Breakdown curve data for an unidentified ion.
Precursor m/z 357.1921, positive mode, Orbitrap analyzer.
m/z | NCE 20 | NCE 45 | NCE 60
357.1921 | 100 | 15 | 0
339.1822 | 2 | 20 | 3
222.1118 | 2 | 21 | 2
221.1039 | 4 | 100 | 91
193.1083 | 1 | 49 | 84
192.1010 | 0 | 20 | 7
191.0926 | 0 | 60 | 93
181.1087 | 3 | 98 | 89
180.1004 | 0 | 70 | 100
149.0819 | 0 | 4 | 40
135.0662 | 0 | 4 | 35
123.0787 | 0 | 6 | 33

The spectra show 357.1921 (C19H25N4O3+) as the strongest signal at low energy, with 180.1004 (C8H12N4O+) taking its place at high energy.
{"adduct": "[M+H]+", "formula": "C19H24N4O3", "smiles": "CC(C)c1ccc(OCC(=O)Nc2cc(N3CCOCC3)ncn2)cc1"}
